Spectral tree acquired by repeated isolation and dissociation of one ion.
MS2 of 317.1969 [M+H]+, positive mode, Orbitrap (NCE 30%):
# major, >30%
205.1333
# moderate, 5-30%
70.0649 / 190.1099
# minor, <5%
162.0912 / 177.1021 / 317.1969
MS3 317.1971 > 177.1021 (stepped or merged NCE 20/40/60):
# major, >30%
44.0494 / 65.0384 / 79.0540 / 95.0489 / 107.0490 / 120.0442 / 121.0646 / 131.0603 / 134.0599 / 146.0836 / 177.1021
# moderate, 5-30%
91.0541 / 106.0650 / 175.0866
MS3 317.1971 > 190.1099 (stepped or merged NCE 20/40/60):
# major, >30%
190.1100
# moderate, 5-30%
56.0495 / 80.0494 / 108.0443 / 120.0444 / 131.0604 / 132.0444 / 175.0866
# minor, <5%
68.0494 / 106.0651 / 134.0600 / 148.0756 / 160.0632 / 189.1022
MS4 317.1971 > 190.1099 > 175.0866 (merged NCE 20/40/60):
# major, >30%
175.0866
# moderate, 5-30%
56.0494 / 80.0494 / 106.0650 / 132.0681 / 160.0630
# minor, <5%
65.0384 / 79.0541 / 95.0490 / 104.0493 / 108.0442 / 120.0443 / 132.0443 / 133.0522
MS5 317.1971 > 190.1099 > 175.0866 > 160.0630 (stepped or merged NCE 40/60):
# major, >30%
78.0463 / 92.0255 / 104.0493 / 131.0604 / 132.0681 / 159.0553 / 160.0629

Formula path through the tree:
C17H25N4O2+ -(C7H12N2O)-> C10H13N2O+
C17H25N4O2+ -(C6H11N2O)-> C11H14N2O+ -(CH3)-> C10H11N2O+ -(CH3)-> C9H8N2O+
Formula: C17H24N4O2
Library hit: 1-(2-methoxyphenyl)-4-{[3-(propan-2-yl)-1,2,4-oxadiazol-5-yl]methyl}piperazine
Suggested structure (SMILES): CC(C)c1noc(CN2CCN(c3ccccc3OC)CC2)n1
